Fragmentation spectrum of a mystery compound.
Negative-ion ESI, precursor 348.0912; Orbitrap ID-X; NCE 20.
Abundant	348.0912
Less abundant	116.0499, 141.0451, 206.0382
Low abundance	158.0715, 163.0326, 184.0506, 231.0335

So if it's [M-H]-, the molecule itself is 348.0912 + 1.0073 = 349.0985 Da.
For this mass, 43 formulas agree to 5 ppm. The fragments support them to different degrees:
C18H15N5OS -3.6 ppm, 100%
C12H14F3N5O4 -3.8 ppm, 94%
C10H17ClFN9S -4.4 ppm, 100%
Candidate C18H15N5OS preferred (-3.6 ppm, RDBE 14); candidates such as C10H17ClFN9S achieve the same coverage only with more heteroatom kinds.
Major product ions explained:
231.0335 C10H7N4OS-, loss of C8H7N
206.0382 C9H8N3OS-, loss of C9H6N2
141.0451 C9H5N2-, loss of C9H9N3OS
116.0499 C8H6N-, loss of C10H8N4OS
Output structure Cc1ccc(-c2cc(C(=O)NN=Cc3c[nH]c4ccccc34)n[nH]2)s1, formula C18H15N5OS.
Spatial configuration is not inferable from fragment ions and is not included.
